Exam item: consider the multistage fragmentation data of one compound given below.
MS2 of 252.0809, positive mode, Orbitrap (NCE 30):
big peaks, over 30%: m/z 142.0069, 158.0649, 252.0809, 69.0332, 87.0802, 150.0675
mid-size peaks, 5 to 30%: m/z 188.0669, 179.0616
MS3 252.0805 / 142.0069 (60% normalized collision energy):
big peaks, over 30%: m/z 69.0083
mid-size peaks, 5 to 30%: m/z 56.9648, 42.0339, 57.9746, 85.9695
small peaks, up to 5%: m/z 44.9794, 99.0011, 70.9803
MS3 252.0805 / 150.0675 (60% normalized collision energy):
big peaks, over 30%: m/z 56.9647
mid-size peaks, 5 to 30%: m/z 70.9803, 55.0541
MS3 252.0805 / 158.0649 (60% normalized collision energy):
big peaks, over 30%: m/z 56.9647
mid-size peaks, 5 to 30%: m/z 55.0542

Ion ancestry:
C11H14N3O2S+, minus C7H10O gives C4H4N3OS+
Adduct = [M+H-H2O]+
Formula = C11H15N3O3S
Smiles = Cc1nnc(NC(=O)C2CCCCC2C(=O)O)s1
